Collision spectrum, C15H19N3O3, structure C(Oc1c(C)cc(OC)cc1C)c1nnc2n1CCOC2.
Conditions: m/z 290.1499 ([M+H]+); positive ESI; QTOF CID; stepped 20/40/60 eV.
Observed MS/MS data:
**STRONG, > 30 %** 139.075 [C8H11O2+]
**MEDIUM, 5–30 %** 96.056 [C4H6N3+]; 138.067 [C6H8N3O+]; 258.124 [C14H16N3O2+]; 290.150 [C15H20N3O3+]
**WEAK, ≤ 5 %** 95.048; 110.060; 110.072 [C5H8N3+]; 111.079 [C7H11O+]; 137.060 [C8H9O2+]; 151.076 [C9H11O2+]; 152.084; 275.127 [C14H17N3O3+]
